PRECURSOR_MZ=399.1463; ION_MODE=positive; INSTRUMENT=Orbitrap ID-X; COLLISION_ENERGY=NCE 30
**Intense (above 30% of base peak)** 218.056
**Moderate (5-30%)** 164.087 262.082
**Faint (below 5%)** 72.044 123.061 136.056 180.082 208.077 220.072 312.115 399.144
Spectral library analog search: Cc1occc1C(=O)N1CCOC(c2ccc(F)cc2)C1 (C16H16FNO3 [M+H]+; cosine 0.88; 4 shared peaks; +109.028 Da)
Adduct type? [M+H]+
Possible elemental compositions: C20H19FN4O4 (0.0 ppm), C10H17F3N10O4 (+1.0 ppm), C14H24ClF5N2O3 (-1.4 ppm), C17H23ClF4N2O2 (+1.5 ppm), C14H23N8O2PS (-3.0 ppm); 74 CHNOPSFCl formulas within 5 ppm
Write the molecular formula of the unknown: C20H19FN4O4
What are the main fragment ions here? 262.082 C12H12N3O4+, 220.072 C10H10N3O3+, 218.056 C10H8N3O3+, 180.082 C10H11FNO+, 164.087 C10H11FN+
Candidate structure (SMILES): Cn1c(=O)c2cc(C(=O)N3CCOC(c4ccccc4F)C3)cnc2n(C)c1=O
